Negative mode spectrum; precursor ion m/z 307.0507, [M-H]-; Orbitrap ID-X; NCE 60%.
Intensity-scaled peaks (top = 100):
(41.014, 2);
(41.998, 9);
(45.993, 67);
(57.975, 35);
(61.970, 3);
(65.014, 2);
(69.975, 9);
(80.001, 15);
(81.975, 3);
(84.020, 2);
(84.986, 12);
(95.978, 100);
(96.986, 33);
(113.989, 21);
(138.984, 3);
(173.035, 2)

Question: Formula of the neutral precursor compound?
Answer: C12H12N4O4S
Question: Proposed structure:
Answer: C(=O)(NCc1ccc(OC)cc1)Nc1ncc([N+](=O)[O-])s1
Question: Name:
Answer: AR-A014418
